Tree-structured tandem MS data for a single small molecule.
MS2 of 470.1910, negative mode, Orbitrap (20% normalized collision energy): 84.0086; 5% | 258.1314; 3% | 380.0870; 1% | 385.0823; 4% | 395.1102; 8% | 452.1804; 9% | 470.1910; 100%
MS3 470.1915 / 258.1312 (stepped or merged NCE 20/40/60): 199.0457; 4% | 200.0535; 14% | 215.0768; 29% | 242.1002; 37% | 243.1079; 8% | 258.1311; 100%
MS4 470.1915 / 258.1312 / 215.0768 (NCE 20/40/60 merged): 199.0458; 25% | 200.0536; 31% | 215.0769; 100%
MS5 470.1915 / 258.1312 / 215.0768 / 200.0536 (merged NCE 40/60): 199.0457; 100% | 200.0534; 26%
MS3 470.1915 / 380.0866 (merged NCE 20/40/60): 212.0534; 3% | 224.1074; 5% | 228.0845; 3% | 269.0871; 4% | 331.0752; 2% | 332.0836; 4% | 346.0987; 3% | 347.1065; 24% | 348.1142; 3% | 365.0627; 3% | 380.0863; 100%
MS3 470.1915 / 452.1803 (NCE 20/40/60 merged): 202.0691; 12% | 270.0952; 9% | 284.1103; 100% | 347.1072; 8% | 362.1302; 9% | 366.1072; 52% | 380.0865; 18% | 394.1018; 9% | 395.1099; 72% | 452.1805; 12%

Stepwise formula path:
C27H33ClNO2S-, minus C11H13ClO2 gives C16H20NS-, minus C3H7 gives C13H13NS-, minus CH3 gives C12H10NS-
C27H33ClNO2S-, minus C5H14O gives C22H19ClNOS-
C27H33ClNO2S-, minus H2O gives C27H31ClNOS-
In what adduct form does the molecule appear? [M-H]-
What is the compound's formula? C27H34ClNO2S
Connectivity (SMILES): CC(C)c1ccc2c(c1)c(SC(C)(C)C)c(CC(C)(C)C(=O)O)n2Cc1ccc(Cl)cc1
